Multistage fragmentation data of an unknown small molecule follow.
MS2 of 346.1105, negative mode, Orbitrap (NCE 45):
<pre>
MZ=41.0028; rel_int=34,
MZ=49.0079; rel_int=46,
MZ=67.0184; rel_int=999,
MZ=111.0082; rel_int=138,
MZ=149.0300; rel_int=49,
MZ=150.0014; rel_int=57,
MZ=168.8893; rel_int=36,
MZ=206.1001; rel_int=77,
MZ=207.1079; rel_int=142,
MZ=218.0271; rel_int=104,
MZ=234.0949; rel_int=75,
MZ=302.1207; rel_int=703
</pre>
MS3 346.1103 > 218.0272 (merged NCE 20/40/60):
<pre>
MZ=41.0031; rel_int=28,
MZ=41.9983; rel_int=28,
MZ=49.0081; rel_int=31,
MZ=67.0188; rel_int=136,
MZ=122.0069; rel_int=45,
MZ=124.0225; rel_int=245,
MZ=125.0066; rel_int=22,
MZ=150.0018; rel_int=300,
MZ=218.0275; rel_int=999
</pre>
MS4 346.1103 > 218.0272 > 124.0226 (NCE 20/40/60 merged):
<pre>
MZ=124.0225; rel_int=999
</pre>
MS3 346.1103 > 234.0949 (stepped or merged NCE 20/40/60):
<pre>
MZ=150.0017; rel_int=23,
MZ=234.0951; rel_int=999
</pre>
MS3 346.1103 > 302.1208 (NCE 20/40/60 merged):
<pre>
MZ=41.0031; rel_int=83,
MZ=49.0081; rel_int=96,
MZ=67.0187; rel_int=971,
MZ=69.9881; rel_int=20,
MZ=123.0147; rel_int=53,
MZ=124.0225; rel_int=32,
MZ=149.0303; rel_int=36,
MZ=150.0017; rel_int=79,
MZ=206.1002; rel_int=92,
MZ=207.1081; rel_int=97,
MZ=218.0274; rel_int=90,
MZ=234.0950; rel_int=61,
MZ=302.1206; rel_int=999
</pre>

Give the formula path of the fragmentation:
C18H20NO4S- -(C7H12O2)-> C11H8NO2S- -(C5H2O2)-> C6H6NS-
C18H20NO4S- -(C5H4O3)-> C13H16NOS-
C18H20NO4S- -(CO2)-> C17H20NO2S-
How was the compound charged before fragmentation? [M-H]-. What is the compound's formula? C18H21NO4S. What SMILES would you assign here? c1ccc(C(=O)Nc2sc3c(c2C(=O)O)CCC(C(C)(C)C)C3)o1. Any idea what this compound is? CaCCinh-A01.
